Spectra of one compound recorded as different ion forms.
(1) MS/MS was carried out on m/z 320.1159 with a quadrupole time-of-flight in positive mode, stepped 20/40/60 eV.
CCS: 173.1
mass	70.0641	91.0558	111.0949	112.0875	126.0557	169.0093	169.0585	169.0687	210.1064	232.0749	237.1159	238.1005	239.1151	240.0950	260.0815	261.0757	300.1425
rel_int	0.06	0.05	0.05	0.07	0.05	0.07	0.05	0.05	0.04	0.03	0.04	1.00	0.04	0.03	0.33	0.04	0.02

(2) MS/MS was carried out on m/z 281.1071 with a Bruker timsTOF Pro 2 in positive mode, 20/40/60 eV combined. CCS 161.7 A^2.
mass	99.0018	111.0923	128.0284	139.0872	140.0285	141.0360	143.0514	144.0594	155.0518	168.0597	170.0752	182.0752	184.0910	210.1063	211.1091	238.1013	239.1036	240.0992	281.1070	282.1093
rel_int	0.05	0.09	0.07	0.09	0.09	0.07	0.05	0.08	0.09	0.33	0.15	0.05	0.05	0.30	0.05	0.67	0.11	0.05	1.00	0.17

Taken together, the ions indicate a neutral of 297.1267 from 320.1159 as [M+Na]+, 297.1264 from 281.1071 as [M+H-NH3]+.
- State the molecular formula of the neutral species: C12H19N5O2S
- Main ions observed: from the [M+Na]+ precursor, 260.0815 C11H15N3NaOS+, 238.1005 C11H16N3OS+, 237.1159 C11H17N4S+, 210.1064 C10H16N3S+, 112.0875 C5H10N3+
- Output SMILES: CC(C)c1nnc(SC(C)C(=O)NC(N)=O)n1C1CC1
